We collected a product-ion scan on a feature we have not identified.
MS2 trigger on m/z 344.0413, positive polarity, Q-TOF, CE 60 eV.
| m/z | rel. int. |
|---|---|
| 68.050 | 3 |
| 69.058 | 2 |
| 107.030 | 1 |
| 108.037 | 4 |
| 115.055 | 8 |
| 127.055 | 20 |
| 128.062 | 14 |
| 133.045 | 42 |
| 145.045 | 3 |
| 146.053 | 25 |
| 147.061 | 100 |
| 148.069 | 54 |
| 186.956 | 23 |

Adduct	[M+H]+
Neutral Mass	343.0332
Precursor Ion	C13H16BrFN3O2+
Fragments	186.956 C7H5BrF+; 148.069 C10H9F+; 147.061 C10H8F+; 146.053 C10H7F+; 133.045 C9H6F+; 127.055 C10H7+; 108.037 C7H5F+; 68.050 C4H6N+
Formula	C13H15BrFN3O2
Rdbe	7
Groups	amide; tertiary amine; urea; benzene ring; pyrrolidine; aryl fluoride; aryl bromide
Smiles	NC(=O)NC(=O)CN1CCCC1c1ccc(Br)c(F)c1
